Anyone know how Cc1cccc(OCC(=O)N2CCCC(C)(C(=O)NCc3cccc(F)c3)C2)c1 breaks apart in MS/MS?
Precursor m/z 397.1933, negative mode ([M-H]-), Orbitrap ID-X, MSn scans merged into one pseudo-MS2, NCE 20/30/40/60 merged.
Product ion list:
{m/z 75.024 I 2 (C6H3-); m/z 92.026 I 14 (C6H4O-); m/z 95.030 I 9 (C6H4F-); m/z 106.042 I 5 (C7H6O-); m/z 107.050 I 100 (C7H7O-); m/z 180.082 I 16; m/z 249.140 I 39; m/z 397.191 I 3 (C23H26FN2O3-)}
